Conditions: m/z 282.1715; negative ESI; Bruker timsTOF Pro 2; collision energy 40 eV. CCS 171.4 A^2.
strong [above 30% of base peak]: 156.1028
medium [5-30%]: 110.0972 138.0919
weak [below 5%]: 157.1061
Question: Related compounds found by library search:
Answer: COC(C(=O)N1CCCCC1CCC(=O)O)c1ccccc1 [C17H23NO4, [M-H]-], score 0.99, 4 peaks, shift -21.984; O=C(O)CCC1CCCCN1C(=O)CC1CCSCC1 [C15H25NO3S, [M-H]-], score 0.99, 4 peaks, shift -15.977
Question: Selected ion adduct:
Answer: [M-H]-
Question: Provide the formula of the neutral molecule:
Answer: C15H25NO4
Question: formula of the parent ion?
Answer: C15H24NO4-
Question: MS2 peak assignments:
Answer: 156.1028 C8H14NO2-; 138.0919 C8H12NO-; 110.0972 C7H12N-
Question: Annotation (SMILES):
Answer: O=C(O)CCC1CCCCN1C(=O)CC1CCCCO1
Question: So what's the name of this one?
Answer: 3-{1-[2-(oxan-2-yl)acetyl]piperidin-2-yl}propanoic acid
